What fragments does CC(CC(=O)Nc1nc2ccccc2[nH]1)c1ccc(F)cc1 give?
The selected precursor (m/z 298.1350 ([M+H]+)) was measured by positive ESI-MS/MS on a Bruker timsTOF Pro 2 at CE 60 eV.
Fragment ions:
# large, above 30% of base peak
92.0501 / 103.0551 / 134.0722
# medium, 5-30%
77.0389 [C6H5+] / 107.0613 / 123.0612 [C8H8F+]
# small, below 5%
65.0390 / 109.0459 [C7H6F+]
